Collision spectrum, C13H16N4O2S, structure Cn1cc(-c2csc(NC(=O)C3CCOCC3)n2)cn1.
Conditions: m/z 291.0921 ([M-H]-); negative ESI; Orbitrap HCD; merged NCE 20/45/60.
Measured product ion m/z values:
mass/charge: 41.014; 57.975; 153.066; 163.008; 178.031; 179.039; 291.092
I(rel): 2; 3; 40; 2; 9; 12; 100
label: -; -; -; C6H3N4S-; -; C7H7N4S-; C13H15N4O2S-
